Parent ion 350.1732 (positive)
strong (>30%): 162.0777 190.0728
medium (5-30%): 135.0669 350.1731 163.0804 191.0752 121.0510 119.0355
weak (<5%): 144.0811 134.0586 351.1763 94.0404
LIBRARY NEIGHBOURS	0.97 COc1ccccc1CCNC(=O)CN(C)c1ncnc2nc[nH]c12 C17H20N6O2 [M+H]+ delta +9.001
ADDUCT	[M+H]+
NEUTRAL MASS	349.1651
FORMULA	C18H19N7O
RDBE	13
SMILES	CN(CC(=O)NCCc1c[nH]c2ccccc12)c1ncnc2nc[nH]c12
NAME	N-[2-(1H-indol-3-yl)ethyl]-2-[methyl(7H-purin-6-yl)amino]acetamide
INSTRUMENT	Bruker timsTOF Pro 2
COLLISION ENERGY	stepped 20/40/60 eV
CCS	176.3
